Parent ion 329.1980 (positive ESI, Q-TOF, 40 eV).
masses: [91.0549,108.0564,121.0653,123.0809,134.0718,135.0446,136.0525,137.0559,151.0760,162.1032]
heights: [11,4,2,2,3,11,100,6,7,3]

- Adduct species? [M+H]+
- What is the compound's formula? C18H24N4O2
- Top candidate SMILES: c1(CNC2CCN(c3ncccn3)CC2)cccc(OC)c1OC
